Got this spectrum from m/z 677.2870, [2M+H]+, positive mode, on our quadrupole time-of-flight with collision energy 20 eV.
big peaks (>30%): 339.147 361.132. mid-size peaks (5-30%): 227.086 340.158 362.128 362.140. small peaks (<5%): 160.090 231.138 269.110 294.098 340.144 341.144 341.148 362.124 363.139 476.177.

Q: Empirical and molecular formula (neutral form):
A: C15H22N4O3S
Q: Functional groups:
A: aniline nitrogen, sulfonamide, benzene ring
Q: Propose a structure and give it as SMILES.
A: CCCc1nc(CNc2ccc(C)c(S(=O)(=O)N(C)C)c2)no1
